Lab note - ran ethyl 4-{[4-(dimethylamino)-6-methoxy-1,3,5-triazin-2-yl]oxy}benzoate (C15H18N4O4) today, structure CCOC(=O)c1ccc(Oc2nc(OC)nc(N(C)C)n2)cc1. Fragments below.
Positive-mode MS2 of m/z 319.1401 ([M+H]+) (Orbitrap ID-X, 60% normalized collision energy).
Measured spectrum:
| m/e | norm. int. |
| ---: | ---: |
| 71.060 | 100 |
| 83.024 | 15 |
| 85.076 | 45 |
| 96.056 | 65 |
| 163.026 | 30 |
| 176.058 | 17 |
| 191.081 | 81 |
| 291.109 | 28 |
